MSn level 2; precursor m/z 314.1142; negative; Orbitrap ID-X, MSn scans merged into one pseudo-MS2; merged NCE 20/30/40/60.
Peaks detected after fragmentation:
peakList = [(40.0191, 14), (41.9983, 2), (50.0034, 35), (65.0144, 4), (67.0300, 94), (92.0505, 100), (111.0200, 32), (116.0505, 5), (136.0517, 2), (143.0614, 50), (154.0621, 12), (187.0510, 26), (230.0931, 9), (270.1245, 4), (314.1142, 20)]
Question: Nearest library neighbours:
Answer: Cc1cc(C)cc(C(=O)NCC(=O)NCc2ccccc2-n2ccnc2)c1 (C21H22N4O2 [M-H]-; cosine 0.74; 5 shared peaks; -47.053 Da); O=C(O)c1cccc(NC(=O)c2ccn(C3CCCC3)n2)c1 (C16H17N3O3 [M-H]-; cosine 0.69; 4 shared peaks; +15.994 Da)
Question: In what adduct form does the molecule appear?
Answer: [M-H]-
Question: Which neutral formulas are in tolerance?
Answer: C16H17N3O4 (-1.4 ppm), C10H18N7O3P (+1.9 ppm), C11H17F4N3O3 (+2.8 ppm); 21 CHNOPSFCl formulas within 5 ppm
Question: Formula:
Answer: C16H17N3O4
Question: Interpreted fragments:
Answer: 154.0621 C6H8N3O2-; 143.0614 C9H7N2-; 67.0300 C3H3N2-; 50.0034 C3N-; 40.0191 C2H2N-
Question: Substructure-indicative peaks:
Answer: 41.9983 = cyanate
Question: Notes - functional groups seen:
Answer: carboxylic acid, amide, benzene ring, morpholine, imidazole
Question: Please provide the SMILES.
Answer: O=C(O)CC1CN(C(=O)c2cncn2-c2ccccc2)CCO1
